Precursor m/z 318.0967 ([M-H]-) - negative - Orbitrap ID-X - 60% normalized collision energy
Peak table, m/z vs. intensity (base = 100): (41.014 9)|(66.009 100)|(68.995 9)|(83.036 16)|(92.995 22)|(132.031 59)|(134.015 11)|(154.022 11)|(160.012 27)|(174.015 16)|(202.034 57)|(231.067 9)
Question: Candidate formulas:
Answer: C15H12F3N5 (-1.6 ppm), C14H16F3NO4 (+2.6 ppm), C12H21N3O3S2 (+4.8 ppm); 25 CHNOPSFCl formulas within 5 ppm
Question: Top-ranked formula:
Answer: C15H12F3N5
Question: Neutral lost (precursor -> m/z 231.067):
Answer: CH4F3N
Question: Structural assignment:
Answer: FC(F)(F)c1cc(NCC2Cc3ccccc32)n2ncnc2n1
Question: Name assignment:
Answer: N-({bicyclo[4.2.0]octa-1,3,5-trien-7-yl}methyl)-5-(trifluoromethyl)-[1,2,4]triazolo[1,5-a]pyrimidin-7-amine
